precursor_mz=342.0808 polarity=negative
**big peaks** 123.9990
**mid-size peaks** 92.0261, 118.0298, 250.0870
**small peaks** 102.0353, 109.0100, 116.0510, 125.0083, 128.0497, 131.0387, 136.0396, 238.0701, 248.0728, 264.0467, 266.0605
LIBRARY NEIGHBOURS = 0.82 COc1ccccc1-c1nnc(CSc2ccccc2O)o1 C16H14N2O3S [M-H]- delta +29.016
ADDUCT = [M-H]-
NEUTRAL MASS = 343.0878
FORMULA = C18H17NO4S
SMILES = CS(=O)c1ccc(C(=O)N2Cc3ccccc3CC2C(=O)O)cc1
INSTRUMENT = Bruker timsTOF Pro 2
COLLISION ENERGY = 60 eV
CCS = 189.7
